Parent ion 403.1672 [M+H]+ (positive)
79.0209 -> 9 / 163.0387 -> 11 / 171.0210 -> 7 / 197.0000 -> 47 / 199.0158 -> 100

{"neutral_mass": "402.1598", "candidate_formulas": "C23H27ClO4 (+0.3 ppm), C15H29Cl2FN4O3 (-0.4 ppm), C12H28FN6O4PS (-3.8 ppm); 66 CHNOPSFCl formulas within 5 ppm", "formula": "C23H27ClO4", "fragments": "199.0158 C9H8ClO3+, 197.0000 C9H6ClO3+, 171.0210 C8H8ClO2+, 163.0387 C9H7O3+", "class": "Organooxygen compounds / Carbonyl compounds", "name": "Ilicicolin E", "smiles": "CC(C=CC1(C)C(C)C=CC(=O)C1C)=CCc1c(O)c(Cl)c(C)c(C=O)c1O", "instrument": "Orbitrap ID-X", "collision_energy": "60% (normalized)"}
